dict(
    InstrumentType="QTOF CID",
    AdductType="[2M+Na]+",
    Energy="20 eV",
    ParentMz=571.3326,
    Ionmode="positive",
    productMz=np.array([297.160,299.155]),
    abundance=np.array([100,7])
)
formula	C13H26N2O2S
